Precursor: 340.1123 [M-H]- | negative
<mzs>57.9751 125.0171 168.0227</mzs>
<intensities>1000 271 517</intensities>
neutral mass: 341.1198
formula: C18H19N3O2S
fragments: 57.9751 CNS-
smiles: CCOc1ccc2ccccc2c1C1NC(=S)NC(C)=C1C(N)=O
instrument: Orbitrap ID-X
collision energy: NCE 30
